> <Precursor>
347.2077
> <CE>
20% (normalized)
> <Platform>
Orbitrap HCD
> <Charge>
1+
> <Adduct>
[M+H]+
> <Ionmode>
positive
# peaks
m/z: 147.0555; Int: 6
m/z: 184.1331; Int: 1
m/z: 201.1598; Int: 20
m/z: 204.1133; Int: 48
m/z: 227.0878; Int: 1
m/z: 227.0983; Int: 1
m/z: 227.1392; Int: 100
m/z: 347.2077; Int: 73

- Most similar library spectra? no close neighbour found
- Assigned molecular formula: C18H26N4O3
- Formula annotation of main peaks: 227.1392 C11H19N2O3+; 204.1133 C11H14N3O+; 201.1598 C10H21N2O2+; 147.0555 C8H7N2O+
- Precursor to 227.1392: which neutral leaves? C7H8N2
- Contained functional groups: ester; amide; methoxy; tertiary amine; piperidine
- Proposed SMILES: COC(=O)C1CCN(CCCNC(=O)c2cc3c(ccn3C)[nH]2)CC1
